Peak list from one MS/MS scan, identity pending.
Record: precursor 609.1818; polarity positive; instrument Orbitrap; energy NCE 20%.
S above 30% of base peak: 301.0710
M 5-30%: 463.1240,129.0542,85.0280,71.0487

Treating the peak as [M+H]+ leaves a neutral of 609.1818 - 1.0073 = 608.1745 Da.
The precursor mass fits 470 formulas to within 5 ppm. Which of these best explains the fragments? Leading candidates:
C30H26F6N2O5 -0.1 ppm, 100%
C24H29ClN8O9 -0.1 ppm, 100%
C23H29N8O10P +0.2 ppm, 100%
C31H35Cl2FO7 +0.2 ppm, 100%
C28H32O15 +0.7 ppm, 100%
Fragment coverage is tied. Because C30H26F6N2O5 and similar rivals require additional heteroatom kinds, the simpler C28H32O15 is chosen (+0.7 ppm; RDBE 13).
Explained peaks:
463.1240 C22H23O11+, loss of an anhydro-deoxyhexose (C6H10O4)
301.0710 C16H13O6+, loss of C12H20O9
129.0542 C6H9O3+, loss of C22H24O12
85.0280 C4H5O2+, loss of C24H28O13
71.0487 C4H7O+, loss of C24H26O14
Bond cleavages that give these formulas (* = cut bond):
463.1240 *OCC1OC(Oc2cc(O)c3c(=O)cc(-c4ccc(OC)c(O)c4)oc3c2)C(O)C(O)C1O
301.0710 *Oc1cc(O)c2c(=O)cc(-c3ccc(OC)c(O)c3)oc2c1
85.0280 *C(C)C(O)C(*)O
Answer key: diosmin (C28H32O15); SMILES COc1ccc(-c2cc(=O)c3c(O)cc(OC4OC(COC5OC(C)C(O)C(O)C5O)C(O)C(O)C4O)cc3o2)cc1O
Why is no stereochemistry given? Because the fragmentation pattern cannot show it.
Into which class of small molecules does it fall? Flavonoid glycosides
Which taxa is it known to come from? Citrus reticulata, Citrus deliciosa, Pratia nummularia, Mentha x piperita and others
